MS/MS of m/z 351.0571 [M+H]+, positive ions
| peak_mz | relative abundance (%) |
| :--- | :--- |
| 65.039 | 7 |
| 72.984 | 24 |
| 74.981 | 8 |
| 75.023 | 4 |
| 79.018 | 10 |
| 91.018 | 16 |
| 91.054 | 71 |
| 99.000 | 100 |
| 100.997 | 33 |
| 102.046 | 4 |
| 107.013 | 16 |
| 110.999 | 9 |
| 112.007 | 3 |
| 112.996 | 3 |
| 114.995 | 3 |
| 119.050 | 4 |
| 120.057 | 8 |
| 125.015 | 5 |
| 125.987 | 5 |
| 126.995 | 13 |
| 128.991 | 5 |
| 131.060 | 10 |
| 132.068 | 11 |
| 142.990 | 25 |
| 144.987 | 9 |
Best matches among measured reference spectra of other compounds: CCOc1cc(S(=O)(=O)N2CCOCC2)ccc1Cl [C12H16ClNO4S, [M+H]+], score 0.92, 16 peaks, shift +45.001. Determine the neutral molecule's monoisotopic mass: 350.0492. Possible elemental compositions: C16H15ClN2O3S (+1.8 ppm), C11H10ClF3N6O2 (-2.2 ppm), C21H15ClOS (-9.7 ppm); 135 CHNOPSFCl formulas within 10 ppm. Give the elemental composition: C16H15ClN2O3S. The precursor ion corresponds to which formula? C16H16ClN2O3S+. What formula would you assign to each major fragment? 132.068 C8H8N2+, 131.060 C8H7N2+, 126.995 C6H4ClO+, 125.015 C7H6Cl+, 110.999 C6H4Cl+, 99.000 C5H4Cl+, 91.054 C7H7+, 91.018 C6H3O+. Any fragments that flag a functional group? 125.015 = chlorobenzyl. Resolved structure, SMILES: CCOc1cc(S(=O)(=O)n2c(C)nc3ccccc32)ccc1Cl. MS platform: Bruker timsTOF Pro 2. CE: 60 eV. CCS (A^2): 177.2.
